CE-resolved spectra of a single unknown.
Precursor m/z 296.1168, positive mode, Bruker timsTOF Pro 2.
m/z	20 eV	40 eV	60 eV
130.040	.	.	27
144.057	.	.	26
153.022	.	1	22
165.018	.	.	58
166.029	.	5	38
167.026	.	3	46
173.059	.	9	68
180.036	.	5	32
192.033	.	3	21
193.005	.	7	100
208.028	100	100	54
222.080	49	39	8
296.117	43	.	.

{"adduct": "[M+H]+", "fragments": "222.080 C11H13ClN3+; 208.028 C9H7ClN3O+; 192.033 C9H7ClN3+; 153.022 C7H6ClN2+; 130.040 C7H4N3+", "formula": "C14H18ClN3O2", "name": "N-(5-chloro-1-methyl-1H-1,3-benzodiazol-2-yl)-2-ethoxybutanamide", "smiles": "c12ccc(Cl)cc1nc(NC(=O)C(CC)OCC)n2C"}
